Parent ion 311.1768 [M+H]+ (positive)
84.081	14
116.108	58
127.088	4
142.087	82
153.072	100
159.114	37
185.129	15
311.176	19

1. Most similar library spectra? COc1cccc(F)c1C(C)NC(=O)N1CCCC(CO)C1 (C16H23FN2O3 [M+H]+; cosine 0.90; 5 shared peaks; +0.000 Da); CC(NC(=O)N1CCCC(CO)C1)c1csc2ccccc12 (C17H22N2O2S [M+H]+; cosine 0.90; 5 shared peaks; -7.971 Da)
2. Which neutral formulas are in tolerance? C16H23FN2O3 (+0.8 ppm), C11H26N4O4S (+6.6 ppm), C16H23F5 (-8.0 ppm), C14H22F4N2O (+8.7 ppm), C12H19FN8O (+9.5 ppm); 25 CHNOPSFCl formulas within 10 ppm
3. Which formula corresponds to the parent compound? C16H23FN2O3
4. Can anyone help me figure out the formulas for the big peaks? 153.072 C9H10FO+, 142.087 C7H12NO2+, 116.108 C6H14NO+
5. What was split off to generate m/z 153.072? C7H14N2O2
6. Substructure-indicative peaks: 84.081 = tetrahydropyridinium (piperidine type)
7. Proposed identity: N-[1-(2-fluoro-6-methoxyphenyl)ethyl]-4-methoxypiperidine-1-carboxamide
8. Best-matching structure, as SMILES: COc1cccc(F)c1C(C)NC(=O)N1CCC(OC)CC1
9. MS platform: Bruker timsTOF Pro 2
10. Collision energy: 20 eV
11. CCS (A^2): 172.3
